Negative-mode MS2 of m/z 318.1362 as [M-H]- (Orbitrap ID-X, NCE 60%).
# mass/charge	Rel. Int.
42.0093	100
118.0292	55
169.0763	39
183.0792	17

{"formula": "C18H17N5O", "smiles": "COc1ccc(-n2nnnc2-c2c[nH]c3c(C)c(C)ccc23)cc1"}
